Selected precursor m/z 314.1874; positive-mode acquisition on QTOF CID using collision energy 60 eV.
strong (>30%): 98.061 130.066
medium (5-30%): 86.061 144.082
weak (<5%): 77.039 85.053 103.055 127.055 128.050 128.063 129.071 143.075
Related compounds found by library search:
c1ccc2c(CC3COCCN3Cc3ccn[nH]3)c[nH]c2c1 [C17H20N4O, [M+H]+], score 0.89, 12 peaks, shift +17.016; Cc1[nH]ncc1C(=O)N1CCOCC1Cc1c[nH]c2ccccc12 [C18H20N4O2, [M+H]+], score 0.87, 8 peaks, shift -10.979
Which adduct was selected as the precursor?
[M+H]+
Monoisotopic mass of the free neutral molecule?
313.1790
Molecular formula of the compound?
C18H23N3O2
Structure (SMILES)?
N1(CC(=O)N2CCC2)CCOCC1Cc1c[nH]c2ccccc12
